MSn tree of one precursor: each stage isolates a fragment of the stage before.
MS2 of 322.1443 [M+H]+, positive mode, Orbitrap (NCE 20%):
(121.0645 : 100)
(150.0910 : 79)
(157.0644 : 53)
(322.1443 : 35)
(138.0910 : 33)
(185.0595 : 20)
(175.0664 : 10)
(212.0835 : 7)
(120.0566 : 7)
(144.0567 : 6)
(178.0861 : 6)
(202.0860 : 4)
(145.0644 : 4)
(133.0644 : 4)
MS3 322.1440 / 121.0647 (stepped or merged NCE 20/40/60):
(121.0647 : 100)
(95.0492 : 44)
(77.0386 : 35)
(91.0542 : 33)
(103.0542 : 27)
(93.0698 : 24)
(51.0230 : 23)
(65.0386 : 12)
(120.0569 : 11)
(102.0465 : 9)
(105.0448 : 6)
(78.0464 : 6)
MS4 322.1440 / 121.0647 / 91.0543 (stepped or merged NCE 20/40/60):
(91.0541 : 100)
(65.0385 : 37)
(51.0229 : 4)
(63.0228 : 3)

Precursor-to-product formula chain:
C20H20NO3+, minus C12H11NO2 gives C8H9O+, minus CH2O gives C7H7+
Q: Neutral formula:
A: C20H19NO3
Q: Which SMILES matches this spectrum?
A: O=C(COc1ccc2ccccc2c1)NCCc1cccc(O)c1
